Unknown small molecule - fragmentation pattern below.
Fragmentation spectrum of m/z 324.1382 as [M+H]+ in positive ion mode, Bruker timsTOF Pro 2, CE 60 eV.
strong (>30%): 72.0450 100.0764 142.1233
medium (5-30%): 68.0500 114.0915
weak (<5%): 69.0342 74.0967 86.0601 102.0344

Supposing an [M+H]+ ion, M works out to 324.1382 - 1.0073 = 323.1309 Da.
formula_candidates=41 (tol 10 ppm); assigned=C15H21N3O3S; error=+1.7 ppm; rdbe=7
Interpreting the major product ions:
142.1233 C8H16NO+, loss of C7H6N2O2S
114.0915 C6H12NO+, loss of C9H10N2O2S
100.0764 C5H10NO+, loss of C10H12N2O2S
86.0601 C4H8NO+, loss of C11H14N2O2S
72.0450 C3H6NO+, loss of C12H16N2O2S
68.0500 C4H6N+, loss of C11H16N2O3S
It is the C15H21N3O3S compound drawn as CCN(CC)C(=O)CCCNS(=O)(=O)c1ccccc1C#N.
